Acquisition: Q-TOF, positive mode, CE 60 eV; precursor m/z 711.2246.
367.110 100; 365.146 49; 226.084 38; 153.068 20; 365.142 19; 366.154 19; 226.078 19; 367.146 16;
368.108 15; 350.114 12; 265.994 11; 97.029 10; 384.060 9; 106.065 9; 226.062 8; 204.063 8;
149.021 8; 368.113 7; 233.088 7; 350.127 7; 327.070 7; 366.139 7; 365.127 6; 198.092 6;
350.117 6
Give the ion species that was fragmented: [2M+Na]+. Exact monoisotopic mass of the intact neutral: 344.1172. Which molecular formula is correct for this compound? C18H17FN2O4. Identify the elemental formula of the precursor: C36H34F2N4NaO8+. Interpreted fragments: 226.084 C12H13NNaO2+; 106.065 C7H8N+. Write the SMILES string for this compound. CC(COc1cccc(F)c1)NC(=O)c1cccc2c1OCC(=O)N2.
